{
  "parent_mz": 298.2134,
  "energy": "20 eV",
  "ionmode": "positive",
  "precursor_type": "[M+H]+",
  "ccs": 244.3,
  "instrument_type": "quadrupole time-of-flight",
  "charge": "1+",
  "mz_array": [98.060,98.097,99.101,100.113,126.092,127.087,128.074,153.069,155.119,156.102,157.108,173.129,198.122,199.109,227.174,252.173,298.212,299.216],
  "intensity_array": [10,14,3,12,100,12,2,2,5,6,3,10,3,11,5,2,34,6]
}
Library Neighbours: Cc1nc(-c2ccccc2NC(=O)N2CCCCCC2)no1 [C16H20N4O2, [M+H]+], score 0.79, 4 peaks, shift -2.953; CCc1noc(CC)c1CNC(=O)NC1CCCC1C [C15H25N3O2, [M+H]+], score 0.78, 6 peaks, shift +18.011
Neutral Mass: 297.2052
Candidate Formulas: C15H27N3O3 (+3.0 ppm), C10H28ClN7O (+5.8 ppm), C15H27F4N (-6.2 ppm), C8H24FN9O2 (+8.2 ppm), C15H30ClF2N (+8.9 ppm); 11 CHNOPSFCl formulas within 10 ppm
Formula: C15H27N3O3
Smiles: CCOC(=O)N1CCC(NC(=O)N(CC)CC2CC2)CC1
Name: ethyl 4-{[(cyclopropylmethyl)(ethyl)carbamoyl]amino}piperidine-1-carboxylate
